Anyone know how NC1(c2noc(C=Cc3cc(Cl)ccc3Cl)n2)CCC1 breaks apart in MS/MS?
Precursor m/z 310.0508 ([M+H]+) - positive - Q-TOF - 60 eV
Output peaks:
[170.977 20] [163.006 9] [136.008 100] [135.000 35] [108.985 2] [101.039 2] [99.024 25] [98.016 4] [70.066 8]
